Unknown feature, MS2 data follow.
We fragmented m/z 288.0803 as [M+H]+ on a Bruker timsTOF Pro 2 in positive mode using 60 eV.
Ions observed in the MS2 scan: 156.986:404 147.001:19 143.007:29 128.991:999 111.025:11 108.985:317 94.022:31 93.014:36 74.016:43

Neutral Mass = 287.0724
Precursor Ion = C13H16ClFNO3+
Fragments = 156.986 C7H3ClFO+; 128.991 C6H3ClF+; 93.014 C6H2F+
Formula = C13H15ClFNO3
Rdbe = 6
Groups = amide; alcohol; methoxy; benzene ring; pyrrolidine; aryl fluoride; aryl chloride
Smiles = COC1CC(CO)N(C(=O)c2cc(Cl)ccc2F)C1
